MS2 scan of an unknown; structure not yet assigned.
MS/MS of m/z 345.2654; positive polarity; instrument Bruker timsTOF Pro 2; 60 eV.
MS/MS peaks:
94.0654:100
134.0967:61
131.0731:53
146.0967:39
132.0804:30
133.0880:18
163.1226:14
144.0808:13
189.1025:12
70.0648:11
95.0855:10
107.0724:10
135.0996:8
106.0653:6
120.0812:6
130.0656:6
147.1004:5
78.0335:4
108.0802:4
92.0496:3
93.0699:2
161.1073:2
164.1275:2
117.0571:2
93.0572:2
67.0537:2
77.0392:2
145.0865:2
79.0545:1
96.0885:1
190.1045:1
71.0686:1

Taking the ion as [M+H]+, the neutral mass is 345.2654 - 1.0073 = 344.2581 Da.
Formula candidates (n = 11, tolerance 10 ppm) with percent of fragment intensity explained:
C20H32N4O +1.5 ppm, 95%
C17H33FN4O2 -1.8 ppm, 53%
C18H37N2O2P -3.3 ppm, 50%
C13H29FN10 +6.0 ppm, 75%
C17H36N4OS -8.3 ppm, 33%
In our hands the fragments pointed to C20H32N4O: +1.5 ppm, RDBE 7.
Assign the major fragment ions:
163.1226 C10H15N2+, loss of C10H18N2O
146.0967 C10H12N+, loss of C10H21N3O
134.0967 C9H12N+, loss of C11H21N3O
133.0880 C9H11N+, loss of C11H22N3O
132.0804 C9H10N+, loss of C11H23N3O
131.0731 C9H9N+, loss of C11H24N3O
94.0654 C6H8N+, loss of C14H25N3O
Fragment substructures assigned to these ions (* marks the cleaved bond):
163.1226 *N1CCCC1c1cccc(C)n1
146.0967 *CCCC(*)c1cccc(C)n1
134.0967 *CCC(*)c1cccc(C)n1
133.0880 *CCC(*)c1cccc(C)n1
Final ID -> Cc1cccc(C2CCCN2C(=O)NC2CCC(CN(C)C)CC2)n1 | C20H32N4O
